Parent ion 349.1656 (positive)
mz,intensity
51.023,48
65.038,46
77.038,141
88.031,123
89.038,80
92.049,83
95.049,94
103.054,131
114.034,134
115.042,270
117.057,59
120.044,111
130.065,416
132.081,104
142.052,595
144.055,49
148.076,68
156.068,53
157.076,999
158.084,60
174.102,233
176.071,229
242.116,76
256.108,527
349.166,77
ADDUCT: [M+H]+
NEUTRAL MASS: 348.1586
CANDIDATE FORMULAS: C20H28OS2 (+0.5 ppm), C20H20N4O2 (-0.9 ppm), C15H28F4S2 (+4.2 ppm); 32 CHNOPSFCl formulas within 5 ppm
FORMULA: C20H20N4O2
FRAGMENTS: 256.108 C14H14N3O2+; 176.071 C10H10NO2+; 174.102 C10H12N3+; 157.076 C10H9N2+; 142.052 C9H6N2+; 130.065 C9H8N+; 115.042 C8H5N+; 77.038 C6H5+
RDBE: 13
SMILES: Cc1[nH]c2ccccc2c1C=NNC(=O)CCC(=O)Nc1ccccc1
INSTRUMENT: Orbitrap ID-X, MSn scans merged into one pseudo-MS2
COLLISION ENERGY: NCE 15/20/30/40/60 merged
